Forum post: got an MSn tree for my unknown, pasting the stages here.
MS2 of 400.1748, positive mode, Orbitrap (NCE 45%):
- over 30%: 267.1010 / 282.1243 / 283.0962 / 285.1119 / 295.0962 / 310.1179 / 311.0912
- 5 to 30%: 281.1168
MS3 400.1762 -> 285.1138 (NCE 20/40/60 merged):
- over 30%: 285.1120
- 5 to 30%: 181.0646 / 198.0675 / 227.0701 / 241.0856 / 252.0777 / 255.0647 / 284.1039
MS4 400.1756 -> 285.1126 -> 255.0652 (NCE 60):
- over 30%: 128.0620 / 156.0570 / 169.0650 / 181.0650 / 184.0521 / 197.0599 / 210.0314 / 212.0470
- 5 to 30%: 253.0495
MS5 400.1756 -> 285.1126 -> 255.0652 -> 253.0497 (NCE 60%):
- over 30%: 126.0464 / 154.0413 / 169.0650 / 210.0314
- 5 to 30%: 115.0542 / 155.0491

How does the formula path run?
C22H26NO6+ -(C5H9NO2)-> C17H17O4+ -(C2H6)-> C15H11O4+ -(H2)-> C15H9O4+
Which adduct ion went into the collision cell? [M+H]+
Formula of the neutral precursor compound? C22H25NO6
Predicted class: Tropones
Assign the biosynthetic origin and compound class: Alkaloids / Tyrosine alkaloids / Phenethylisoquinoline alkaloids
Structure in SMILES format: COc1cc2c(c(OC)c1OC)-c1ccc(OC)c(=O)cc1C(NC(C)=O)CC2
What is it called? colchicine
Which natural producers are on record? Colchicum autumnale, Colchicum speciosum, Colchicum ritchii and 33 more
